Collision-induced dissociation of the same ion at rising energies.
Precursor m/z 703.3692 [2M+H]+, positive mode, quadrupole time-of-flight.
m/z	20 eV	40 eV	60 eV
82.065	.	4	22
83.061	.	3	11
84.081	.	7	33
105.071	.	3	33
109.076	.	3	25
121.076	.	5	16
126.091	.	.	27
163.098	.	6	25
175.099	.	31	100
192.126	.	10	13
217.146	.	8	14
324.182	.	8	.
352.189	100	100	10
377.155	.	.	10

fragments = 352.189 C18H22N7O+, 126.091 C7H12NO+, 121.076 C7H9N2+, 109.076 C6H9N2+, 105.071 C8H9+, 84.081 C5H10N+, 82.065 C5H8N+
formula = C18H21N7O
smiles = O=C(CCc1ccccc1)N1CCC(Nc2ccc3nnnn3n2)CC1
